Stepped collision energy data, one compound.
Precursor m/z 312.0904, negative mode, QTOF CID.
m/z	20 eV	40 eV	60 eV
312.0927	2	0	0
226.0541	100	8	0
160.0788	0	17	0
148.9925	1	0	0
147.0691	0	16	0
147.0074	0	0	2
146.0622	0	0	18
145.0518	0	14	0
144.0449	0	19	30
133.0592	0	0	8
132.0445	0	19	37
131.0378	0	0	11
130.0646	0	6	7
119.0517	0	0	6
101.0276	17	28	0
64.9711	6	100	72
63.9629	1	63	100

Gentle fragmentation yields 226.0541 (C10H12NO3S-) as the main ion, while stronger fragmentation makes 63.9629 (O2S-) the main ion.
- Fragmented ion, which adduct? [M-H]-
- Which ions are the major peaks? 226.0541 C10H12NO3S-, 147.0691 C9H9NO-, 146.0622 C9H8NO-, 144.0449 C9H6NO-, 132.0445 C8H6NO-, 131.0378 C8H5NO-, 64.9711 HO2S-, 63.9629 O2S-
- What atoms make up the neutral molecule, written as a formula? C14H19NO5S
- Proposed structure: COc1ccc2c(c1)CN(S(=O)(=O)CCCC(=O)O)CC2
- So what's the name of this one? 4-[(7-methoxy-1,2,3,4-tetrahydroisoquinolin-2-yl)sulfonyl]butanoic acid
